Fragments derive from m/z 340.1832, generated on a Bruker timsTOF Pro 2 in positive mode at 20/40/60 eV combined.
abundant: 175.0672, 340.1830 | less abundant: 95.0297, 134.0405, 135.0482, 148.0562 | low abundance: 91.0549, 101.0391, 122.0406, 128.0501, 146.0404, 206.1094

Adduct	[M+H]+
Formula	C20H22FN3O
Name	2-({[1-(3-fluorophenyl)-1H-pyrazol-3-yl]methyl}(methyl)amino)-3-phenylpropan-1-ol
Smiles	CN(Cc1ccn(-c2cccc(F)c2)n1)C(CO)Cc1ccccc1
